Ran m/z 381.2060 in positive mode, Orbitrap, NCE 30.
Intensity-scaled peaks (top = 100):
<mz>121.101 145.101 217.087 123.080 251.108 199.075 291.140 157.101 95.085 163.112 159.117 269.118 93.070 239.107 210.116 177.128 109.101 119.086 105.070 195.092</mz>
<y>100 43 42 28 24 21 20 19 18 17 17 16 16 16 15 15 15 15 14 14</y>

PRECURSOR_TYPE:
[M+H-H2O]+
What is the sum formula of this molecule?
C24H30O5
Output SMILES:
CC#CCC(C)C(O)C=CC1C(O)CC2Oc3c(CCCC(=O)O)cccc3C21
Proper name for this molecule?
beraprost
